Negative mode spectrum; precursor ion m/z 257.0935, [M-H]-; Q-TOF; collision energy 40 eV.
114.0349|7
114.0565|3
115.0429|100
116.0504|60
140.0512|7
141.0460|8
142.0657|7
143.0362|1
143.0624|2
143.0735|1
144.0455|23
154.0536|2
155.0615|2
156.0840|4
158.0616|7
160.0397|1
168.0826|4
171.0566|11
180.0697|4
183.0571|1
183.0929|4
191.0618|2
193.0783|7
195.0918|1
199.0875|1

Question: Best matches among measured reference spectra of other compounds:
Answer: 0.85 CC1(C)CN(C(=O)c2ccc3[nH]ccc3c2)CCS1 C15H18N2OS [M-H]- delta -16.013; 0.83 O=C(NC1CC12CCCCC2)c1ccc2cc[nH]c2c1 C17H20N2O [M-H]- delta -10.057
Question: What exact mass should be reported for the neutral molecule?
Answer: 258.1004
Question: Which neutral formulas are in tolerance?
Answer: C6H16ClFN6O2 (+0.2 ppm), C14H14N2O3 (+1.3 ppm), C10H18F3O2P (+4.4 ppm), C14H17ClF2 (+8.1 ppm), C12H11FN6 (-8.3 ppm); 25 CHNOPSFCl formulas within 10 ppm
Question: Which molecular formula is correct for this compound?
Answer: C14H14N2O3
Question: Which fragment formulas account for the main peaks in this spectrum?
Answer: 171.0566 C10H7N2O-, 144.0455 C9H6NO-, 141.0460 C9H5N2-, 116.0504 C8H6N-, 115.0429 C8H5N-
Question: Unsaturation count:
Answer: 9
Question: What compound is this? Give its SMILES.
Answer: C=CCN(CC(=O)O)C(=O)c1cccc2[nH]ccc12
Question: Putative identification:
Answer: 2-[1-(1H-indol-4-yl)-N-(prop-2-en-1-yl)formamido]acetic acid
